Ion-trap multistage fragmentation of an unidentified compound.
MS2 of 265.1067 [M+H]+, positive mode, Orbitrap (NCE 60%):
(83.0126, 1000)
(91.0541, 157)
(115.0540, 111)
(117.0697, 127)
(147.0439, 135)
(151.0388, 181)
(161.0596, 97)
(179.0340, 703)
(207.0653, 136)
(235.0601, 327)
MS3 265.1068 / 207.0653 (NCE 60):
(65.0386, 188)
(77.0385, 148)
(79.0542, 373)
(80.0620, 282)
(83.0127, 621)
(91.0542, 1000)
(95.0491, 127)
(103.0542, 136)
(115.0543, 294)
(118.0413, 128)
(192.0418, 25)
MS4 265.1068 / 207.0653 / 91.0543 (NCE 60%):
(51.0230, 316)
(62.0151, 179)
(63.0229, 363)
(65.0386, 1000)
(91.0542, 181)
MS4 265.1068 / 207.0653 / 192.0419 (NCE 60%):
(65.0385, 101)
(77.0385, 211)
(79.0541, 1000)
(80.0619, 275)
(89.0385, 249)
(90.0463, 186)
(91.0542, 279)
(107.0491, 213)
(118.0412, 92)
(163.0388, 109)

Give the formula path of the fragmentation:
C14H17O5+, minus C3H6O gives C11H11O4+, minus CH3 gives C10H8O4+
1. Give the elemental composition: C14H16O5
2. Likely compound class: Coumarins and derivatives
3. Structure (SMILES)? O(C)c1c(C)c(=O)oc2c(OC)c(OC)cc(C)c12
4. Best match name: 4,7,8-trimethoxy-3,5-dimethylchromen-2-one
5. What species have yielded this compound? Leucas inflata, Juniperus sabina
